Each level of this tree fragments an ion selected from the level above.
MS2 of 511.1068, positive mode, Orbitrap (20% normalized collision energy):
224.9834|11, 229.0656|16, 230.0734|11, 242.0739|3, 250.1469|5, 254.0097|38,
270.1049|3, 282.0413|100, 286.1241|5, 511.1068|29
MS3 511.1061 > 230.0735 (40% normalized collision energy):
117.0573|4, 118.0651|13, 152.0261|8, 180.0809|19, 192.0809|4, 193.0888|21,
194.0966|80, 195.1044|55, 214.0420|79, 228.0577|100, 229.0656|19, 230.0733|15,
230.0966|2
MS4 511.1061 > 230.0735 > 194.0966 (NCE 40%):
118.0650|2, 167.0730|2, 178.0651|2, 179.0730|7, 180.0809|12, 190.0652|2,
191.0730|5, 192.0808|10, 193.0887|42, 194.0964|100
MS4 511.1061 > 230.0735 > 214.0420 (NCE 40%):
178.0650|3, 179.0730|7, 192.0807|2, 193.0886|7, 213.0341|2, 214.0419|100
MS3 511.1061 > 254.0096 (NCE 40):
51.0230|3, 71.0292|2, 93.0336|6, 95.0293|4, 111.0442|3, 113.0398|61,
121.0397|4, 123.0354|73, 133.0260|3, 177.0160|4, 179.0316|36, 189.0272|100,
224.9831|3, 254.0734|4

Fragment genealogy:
C24H23ClF3N2O3S+ -(C10H10F3NO3S)-> C14H13ClN+ -(ClH)-> C14H12N+
C24H23ClF3N2O3S+ -(C10H10F3NO3S)-> C14H13ClN+ -(CH4)-> C13H9ClN+
C24H23ClF3N2O3S+ -(C16H16ClN)-> C8H7F3NO3S+
{"adduct": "[M+H]+", "formula": "C24H22ClF3N2O3S", "smiles": "O=S(=O)(NCCCN1c2ccccc2CCc2ccc(Cl)cc21)c1ccc(OC(F)(F)F)cc1", "name": "RTC-5"}
